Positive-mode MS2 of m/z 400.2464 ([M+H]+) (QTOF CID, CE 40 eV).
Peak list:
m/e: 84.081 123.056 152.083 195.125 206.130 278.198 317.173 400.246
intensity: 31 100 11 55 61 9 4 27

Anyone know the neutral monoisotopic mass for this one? 399.2383
What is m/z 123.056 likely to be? C6H7N2O+
Single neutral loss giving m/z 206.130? C9H14N4O
Formula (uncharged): C20H29N7O2
Present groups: amide; tertiary amine; aniline nitrogen; piperidine; piperazine; pyrazole
Can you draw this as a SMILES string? CCc1cc(C(=O)N2CCCC(n3ncc(N4CCN(C)CC4)cc3=O)C2)[nH]n1
